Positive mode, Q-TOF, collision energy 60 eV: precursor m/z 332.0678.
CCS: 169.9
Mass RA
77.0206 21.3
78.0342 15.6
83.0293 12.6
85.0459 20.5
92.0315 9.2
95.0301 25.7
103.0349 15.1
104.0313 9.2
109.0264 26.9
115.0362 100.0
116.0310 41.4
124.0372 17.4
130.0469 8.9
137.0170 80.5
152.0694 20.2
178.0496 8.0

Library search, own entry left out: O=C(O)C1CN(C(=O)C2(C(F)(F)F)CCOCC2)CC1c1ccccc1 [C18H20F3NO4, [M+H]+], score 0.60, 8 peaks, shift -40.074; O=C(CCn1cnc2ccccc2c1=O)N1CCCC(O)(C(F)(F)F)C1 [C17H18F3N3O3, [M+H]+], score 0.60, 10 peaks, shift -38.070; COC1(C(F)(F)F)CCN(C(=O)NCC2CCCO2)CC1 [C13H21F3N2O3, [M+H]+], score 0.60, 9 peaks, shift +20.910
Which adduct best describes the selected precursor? [M+H]+
Monoisotopic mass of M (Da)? 331.0602
What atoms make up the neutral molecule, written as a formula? C13H12F3N3O2S
What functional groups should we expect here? amide; alcohol; pyridine; piperidine; thiazole; trifluoromethyl
Proposed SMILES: O=C(c1nc2cnccc2s1)N1CCCC(O)(C(F)(F)F)C1
